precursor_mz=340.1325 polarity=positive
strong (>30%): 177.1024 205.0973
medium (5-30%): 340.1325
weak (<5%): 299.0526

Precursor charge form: [M+H]+. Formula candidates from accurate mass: C15H21N3O4S (-0.2 ppm), C12H22FN3O5S (-3.5 ppm), C16H22FN3S2 (+3.8 ppm); 30 CHNOPSFCl formulas within 5 ppm. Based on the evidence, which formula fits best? C15H21N3O4S. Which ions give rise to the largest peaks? 205.0973 C11H13N2O2+, 177.1024 C10H13N2O+. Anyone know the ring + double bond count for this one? 7. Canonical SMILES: N1(C(=O)C(C)NC(=O)c2ncccc2CC)CCS(=O)(=O)CC1. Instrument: Orbitrap ID-X. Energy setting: 15% (normalized).
